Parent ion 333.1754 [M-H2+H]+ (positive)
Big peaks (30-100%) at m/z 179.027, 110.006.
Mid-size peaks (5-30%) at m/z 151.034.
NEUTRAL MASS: 334.1827
FORMULA: C17H26N4OS
PRECURSOR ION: C17H25N4OS+
FRAGMENTS: 179.027 C8H7N2OS+, 151.034 C7H7N2S+
SMILES: c1c(C(=O)NCC(C)N2CCC(C)CC2)sc2c1c(C)nn2C
NAME: 1,3-dimethyl-N-[2-(4-methylpiperidin-1-yl)propyl]-1H-thieno[2,3-c]pyrazole-5-carboxamide
INSTRUMENT: Bruker timsTOF Pro 2
COLLISION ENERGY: 60 eV
CCS: 182.7
